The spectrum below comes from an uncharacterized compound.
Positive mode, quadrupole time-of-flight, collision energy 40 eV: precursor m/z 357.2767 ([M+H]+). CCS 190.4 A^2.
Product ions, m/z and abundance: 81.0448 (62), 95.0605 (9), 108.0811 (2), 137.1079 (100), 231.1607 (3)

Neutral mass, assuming [M+H]+: 357.2767 - 1.0073 = 356.2694 Da.
The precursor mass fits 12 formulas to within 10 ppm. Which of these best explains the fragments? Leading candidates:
C20H32N6 +1.6 ppm, 100%
C19H37ClN4 -3.5 ppm, 98%
C19H36N2O4 +5.4 ppm, 100%
Rather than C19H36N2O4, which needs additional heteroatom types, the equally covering C20H32N6 is selected (+1.6 ppm, RDBE 8).
Subformula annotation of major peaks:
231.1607 C13H19N4+, loss of C7H14N2
137.1079 C8H13N2+, loss of C12H20N4
95.0605 C5H7N2+, loss of C15H26N4
81.0448 C4H5N2+, loss of C16H28N4
Fragment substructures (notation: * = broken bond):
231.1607 *CN(Cc1nccn1C)C1CC12CCNCC2
137.1079 *Cc1cnn(CC(C)C)c1
95.0605 *Cc1nccn1C
81.0448 *c1nccn1C
Compound: C12(CCNCC1)CC2N(Cc1cnn(CC(C)C)c1)Cc1nccn1C; Formula: C20H32N6
